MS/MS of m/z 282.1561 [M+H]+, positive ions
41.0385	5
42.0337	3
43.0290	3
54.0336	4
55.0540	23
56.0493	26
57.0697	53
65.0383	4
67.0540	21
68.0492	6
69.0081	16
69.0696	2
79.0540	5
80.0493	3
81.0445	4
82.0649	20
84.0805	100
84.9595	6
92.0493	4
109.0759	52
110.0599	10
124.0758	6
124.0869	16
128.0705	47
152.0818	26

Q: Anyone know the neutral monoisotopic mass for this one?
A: 281.1488
Q: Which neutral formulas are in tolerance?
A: C12H19N5O3 (+0.1 ppm), C12H27NO2S2 (+1.8 ppm), C11H23NO7 (+4.9 ppm); 6 CHNOPSFCl formulas within 5 ppm
Q: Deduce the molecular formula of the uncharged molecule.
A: C12H19N5O3
Q: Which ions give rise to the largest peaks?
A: 128.0705 C6H10NO2+, 110.0599 C6H8NO+, 84.0805 C5H10N+, 82.0649 C5H8N+, 67.0540 C5H7+, 57.0697 C4H9+, 56.0493 C3H6N+, 55.0540 C4H7+
Q: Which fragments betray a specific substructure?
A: 84.0805 = tetrahydropyridinium (piperidine type); 57.0697 = butyl cation
Q: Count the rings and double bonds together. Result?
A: 6
Q: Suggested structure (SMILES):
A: CC(C)(C)n1nnc(C(=O)N2CCCCC2C(=O)O)n1
Q: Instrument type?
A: Orbitrap ID-X
Q: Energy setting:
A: NCE 60
